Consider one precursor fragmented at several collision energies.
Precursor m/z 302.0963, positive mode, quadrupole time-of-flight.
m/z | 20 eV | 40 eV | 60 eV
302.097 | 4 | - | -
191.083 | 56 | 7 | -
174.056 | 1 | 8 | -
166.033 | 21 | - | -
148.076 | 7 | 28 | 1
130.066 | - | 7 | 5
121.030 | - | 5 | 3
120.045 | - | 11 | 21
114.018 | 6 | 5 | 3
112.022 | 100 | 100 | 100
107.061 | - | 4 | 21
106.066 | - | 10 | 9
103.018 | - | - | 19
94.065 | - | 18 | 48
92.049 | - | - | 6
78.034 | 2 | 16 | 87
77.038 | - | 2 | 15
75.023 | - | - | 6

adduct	[M+H]+
fragments	191.083 C10H11N2O2+, 166.033 C8H8NOS+, 148.076 C9H10NO+, 120.045 C7H6NO+, 112.022 C5H6NS+, 107.061 C6H7N2+, 106.066 C7H8N+, 103.018 C7H3O+
formula	C15H15N3O2S
smiles	NC(=O)c1ccc(NC(=O)CCSc2ccccn2)cc1
